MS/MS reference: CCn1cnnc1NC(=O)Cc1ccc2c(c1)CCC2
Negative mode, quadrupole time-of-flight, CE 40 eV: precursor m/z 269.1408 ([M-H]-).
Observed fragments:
(83.0366 | 100) C2H3N4-|(157.0659 | 61) C11H9O-|(199.0883 | 25)
